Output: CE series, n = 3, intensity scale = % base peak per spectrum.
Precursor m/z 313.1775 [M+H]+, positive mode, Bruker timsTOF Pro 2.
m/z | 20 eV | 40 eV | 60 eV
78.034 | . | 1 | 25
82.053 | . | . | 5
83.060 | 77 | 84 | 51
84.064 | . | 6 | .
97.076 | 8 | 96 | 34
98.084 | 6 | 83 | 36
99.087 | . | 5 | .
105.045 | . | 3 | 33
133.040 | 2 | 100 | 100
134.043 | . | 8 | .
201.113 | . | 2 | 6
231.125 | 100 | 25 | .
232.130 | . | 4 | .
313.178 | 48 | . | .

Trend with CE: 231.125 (C12H15N4O+) dominant early, 133.040 (C7H5N2O+) dominant late.
Question: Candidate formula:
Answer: C16H20N6O
Question: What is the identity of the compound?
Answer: 1-methyl-5-[4-methyl-3-(1-methyl-1H-imidazol-2-yl)piperazine-1-carbonyl]-1H-pyrrole-3-carbonitrile
Question: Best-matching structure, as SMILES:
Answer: CN1CCN(C(=O)c2cc(C#N)cn2C)CC1c1nccn1C
